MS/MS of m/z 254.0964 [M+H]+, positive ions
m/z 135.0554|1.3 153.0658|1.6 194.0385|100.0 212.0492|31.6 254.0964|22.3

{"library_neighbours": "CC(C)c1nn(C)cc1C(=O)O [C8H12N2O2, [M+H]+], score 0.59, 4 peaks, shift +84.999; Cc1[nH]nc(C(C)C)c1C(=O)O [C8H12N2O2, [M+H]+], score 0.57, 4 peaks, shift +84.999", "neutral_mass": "253.0885", "candidate_formulas": "C19H11N (-0.1 ppm), C9H9F2N7 (+1.5 ppm), C11H15N3O2S (+2.5 ppm), C6H10F3N7O (-3.0 ppm), C9H20NO3PS (-4.1 ppm); 11 CHNOPSFCl formulas within 5 ppm", "formula": "C11H15N3O2S", "precursor_ion": "C11H16N3O2S+", "fragments": "212.0492 C8H10N3O2S+; 194.0385 C8H8N3OS+", "smiles": "CC(C)OCCn1c(=S)[nH]c(=O)c2[nH]ccc21", "name": "Verdiperstat", "instrument": "Orbitrap ID-X", "collision_energy": "NCE 20%"}
